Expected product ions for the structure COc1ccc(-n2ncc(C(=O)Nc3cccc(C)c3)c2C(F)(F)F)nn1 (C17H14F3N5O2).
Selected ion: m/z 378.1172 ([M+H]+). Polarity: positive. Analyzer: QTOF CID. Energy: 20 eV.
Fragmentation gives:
Mz 271.045 Int 2 C10H6F3N4O2+, Mz 338.105 Int 79 C17H13FN5O2+, Mz 358.111 Int 92 C17H14F2N5O2+, Mz 378.117 Int 100 C17H15F3N5O2+
CCS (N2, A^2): 186.1
